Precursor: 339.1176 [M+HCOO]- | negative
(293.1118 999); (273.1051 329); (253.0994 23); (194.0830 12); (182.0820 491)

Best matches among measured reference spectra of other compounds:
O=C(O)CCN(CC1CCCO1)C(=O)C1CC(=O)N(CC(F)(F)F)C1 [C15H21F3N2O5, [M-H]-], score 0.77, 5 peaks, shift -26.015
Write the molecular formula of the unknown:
C12H17F3N2O3
Losses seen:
CH2O2 (formic acid from the adduct) to 293.1118
Unsaturation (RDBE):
4
Predicted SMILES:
O=C(NC1CCCOC1)C1CC(=O)N(CC(F)(F)F)C1
Which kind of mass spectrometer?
Bruker timsTOF Pro 2
CE:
20 eV
CCS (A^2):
174.6
